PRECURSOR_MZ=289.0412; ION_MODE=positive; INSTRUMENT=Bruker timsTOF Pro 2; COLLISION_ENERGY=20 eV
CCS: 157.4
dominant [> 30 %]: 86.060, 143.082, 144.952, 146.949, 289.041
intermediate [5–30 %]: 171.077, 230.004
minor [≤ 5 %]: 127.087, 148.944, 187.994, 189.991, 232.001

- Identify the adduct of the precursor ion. [M+H]+
- Proposed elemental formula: C11H13ClN2O3S
- Can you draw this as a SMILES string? CNC(=O)C1CN(C(=O)c2ccc(Cl)s2)CCO1
